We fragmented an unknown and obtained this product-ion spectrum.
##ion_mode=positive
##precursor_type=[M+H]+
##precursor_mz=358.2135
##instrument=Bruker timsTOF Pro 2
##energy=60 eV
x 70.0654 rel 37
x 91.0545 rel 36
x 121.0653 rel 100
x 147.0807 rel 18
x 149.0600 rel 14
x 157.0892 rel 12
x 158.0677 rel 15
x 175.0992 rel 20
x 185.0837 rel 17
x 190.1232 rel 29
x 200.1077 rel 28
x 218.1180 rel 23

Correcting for [M+H]+, the parent compound comes out at 358.2135 - 1.0073 = 357.2062 Da.
41 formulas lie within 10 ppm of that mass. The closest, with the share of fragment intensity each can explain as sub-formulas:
C20H27N3O3 +2.7 ppm, 100%
C14H28N7O2P +5.6 ppm, 92%
C13H24FN9O2 +7.1 ppm, 92%
C25H27NO -8.5 ppm, 85%
C17H29ClFN5 -9.3 ppm, 96%
The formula C20H27N3O3 best accounts for the observed fragments, at +2.7 ppm and RDBE 9.
Annotated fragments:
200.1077 C13H14NO+, loss of C7H14N2O2
190.1232 C12H16NO+, loss of C8H12N2O2
121.0653 C8H9O+, loss of C12H19N3O2
91.0545 C7H7+, loss of C13H21N3O3; benzyl/tropylium
70.0654 C4H8N+, loss of C16H20N2O3; pyrrolinium (proline/pyrrolidine immonium)
Spectrum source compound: COc1cccc(CC2CCCN2C(=O)NC2CCN(C3CC3)C2=O)c1, C20H27N3O3.
